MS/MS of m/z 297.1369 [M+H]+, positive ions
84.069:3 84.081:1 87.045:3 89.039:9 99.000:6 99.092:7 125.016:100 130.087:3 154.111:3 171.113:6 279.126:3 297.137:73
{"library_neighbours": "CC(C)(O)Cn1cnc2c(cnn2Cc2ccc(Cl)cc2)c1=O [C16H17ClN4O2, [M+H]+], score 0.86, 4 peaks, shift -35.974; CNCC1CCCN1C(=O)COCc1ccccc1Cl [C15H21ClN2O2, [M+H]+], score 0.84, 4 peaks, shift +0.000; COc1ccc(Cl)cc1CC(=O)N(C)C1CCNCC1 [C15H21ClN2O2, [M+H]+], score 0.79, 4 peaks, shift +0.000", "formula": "C15H21ClN2O2", "neutral_losses": "H2O (water) to 279.126", "smiles": "O=C(O)CCCN1CCN(Cc2ccc(Cl)cc2)CC1", "instrument": "Bruker timsTOF Pro 2", "collision_energy": "20/40/60 eV combined", "ccs": "173.9"}
